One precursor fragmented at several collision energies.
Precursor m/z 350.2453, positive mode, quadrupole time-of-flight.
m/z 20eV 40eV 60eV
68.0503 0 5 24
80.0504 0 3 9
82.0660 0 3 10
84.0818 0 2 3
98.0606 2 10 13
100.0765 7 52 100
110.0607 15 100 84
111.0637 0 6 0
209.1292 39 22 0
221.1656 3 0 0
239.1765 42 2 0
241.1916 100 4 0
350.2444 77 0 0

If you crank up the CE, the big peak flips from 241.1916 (C13H25N2O2+) to 100.0765 (C5H10NO+).
- What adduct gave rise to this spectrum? [M+H]+
- Formula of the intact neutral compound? C19H31N3O3
- Structure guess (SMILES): Cc1noc(C)c1COC1CCN(CC(=O)N(CC(C)C)C2CC2)C1
